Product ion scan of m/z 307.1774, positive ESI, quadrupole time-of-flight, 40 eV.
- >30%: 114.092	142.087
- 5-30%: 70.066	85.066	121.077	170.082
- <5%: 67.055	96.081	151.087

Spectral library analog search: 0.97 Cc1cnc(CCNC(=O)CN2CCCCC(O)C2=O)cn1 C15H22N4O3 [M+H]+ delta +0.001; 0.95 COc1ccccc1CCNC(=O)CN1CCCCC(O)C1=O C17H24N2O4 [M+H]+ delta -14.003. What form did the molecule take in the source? [M+H]+. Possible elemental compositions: C12H23FN4O4 (-0.7 ppm), C15H22N4O3 (+3.0 ppm), C14H26O7 (+7.4 ppm), C10H20F2N8O (-8.8 ppm); 16 CHNOPSFCl formulas within 10 ppm. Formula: C15H22N4O3. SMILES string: Cc1nccnc1CCNC(=O)CN1CCCCC(O)C1=O. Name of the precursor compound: 2-(3-hydroxy-2-oxoazepan-1-yl)-N-[2-(3-methylpyrazin-2-yl)ethyl]acetamide.
